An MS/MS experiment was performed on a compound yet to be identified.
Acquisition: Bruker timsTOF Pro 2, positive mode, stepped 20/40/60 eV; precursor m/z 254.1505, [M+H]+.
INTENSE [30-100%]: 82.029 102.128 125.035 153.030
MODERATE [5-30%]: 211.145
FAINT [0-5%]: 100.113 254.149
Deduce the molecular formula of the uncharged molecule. C12H19N3O3. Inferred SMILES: CCCN(CCC)C(=O)Cn1ccc(=O)[nH]c1=O.
